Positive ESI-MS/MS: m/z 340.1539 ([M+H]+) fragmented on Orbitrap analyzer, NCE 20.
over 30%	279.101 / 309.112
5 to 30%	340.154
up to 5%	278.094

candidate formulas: C12H25N3O6S (+0.6 ppm), C12H22F5NO4 (-0.8 ppm), C20H21NO4 (-1.3 ppm); 25 CHNOPSFCl formulas within 5 ppm
formula: C20H21NO4
fragments: 309.112 C19H17O4+; 279.101 C18H15O3+
rdbe: 11
class: Aporphines
groups: methoxy; tertiary amine; benzene ring
smiles: COc1cc2c(cc1OC)-c1c3c(cc4c1C(C2)N(C)CC4)OCO3
name: L-dicentrine
reported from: Stephania pierrei, Stephania abyssinica, among others
